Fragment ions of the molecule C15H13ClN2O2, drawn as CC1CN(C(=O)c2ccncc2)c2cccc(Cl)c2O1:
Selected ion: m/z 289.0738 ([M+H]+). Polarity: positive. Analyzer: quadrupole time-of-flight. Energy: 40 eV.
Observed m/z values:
289.0736	3	C15H14ClN2O2+
261.0792	4	C14H14ClN2O+
247.0274	5	C12H8ClN2O2+
225.1025	11	C14H13N2O+
219.0321	5	C11H8ClN2O+
217.0524	3	C12H10ClN2+
210.0795	3	C13H10N2O+
191.0373	2
183.0456	6
154.0055	6	C7H5ClNO+
108.0809	3
106.0288	8	C6H4NO+
79.0417	100	C5H5N+
78.0341	7	C5H4N+
CCS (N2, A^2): 169.3
